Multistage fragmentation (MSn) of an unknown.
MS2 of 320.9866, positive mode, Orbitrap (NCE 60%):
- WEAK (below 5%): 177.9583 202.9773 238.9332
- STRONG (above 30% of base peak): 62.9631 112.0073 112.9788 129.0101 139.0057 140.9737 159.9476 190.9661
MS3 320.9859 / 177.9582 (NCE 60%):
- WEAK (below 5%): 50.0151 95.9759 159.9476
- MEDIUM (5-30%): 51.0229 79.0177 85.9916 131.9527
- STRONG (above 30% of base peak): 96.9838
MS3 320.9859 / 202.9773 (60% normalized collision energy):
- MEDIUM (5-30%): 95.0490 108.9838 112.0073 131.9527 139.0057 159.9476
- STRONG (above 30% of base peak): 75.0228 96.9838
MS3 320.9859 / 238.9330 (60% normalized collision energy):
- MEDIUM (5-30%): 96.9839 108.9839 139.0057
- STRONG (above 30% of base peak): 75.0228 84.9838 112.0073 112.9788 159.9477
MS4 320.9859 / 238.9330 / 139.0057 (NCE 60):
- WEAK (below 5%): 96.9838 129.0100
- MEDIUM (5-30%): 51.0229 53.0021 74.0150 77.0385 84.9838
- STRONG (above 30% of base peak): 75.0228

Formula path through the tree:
C11H11Cl2N2O3S+, minus C4H6N2 gives C7H5Cl2O3S+
Which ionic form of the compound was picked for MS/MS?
[M+H]+
Formula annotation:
C11H10Cl2N2O3S
Candidate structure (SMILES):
COc1c(S(=O)(=O)n2cnc(C)c2)ccc(Cl)c1Cl
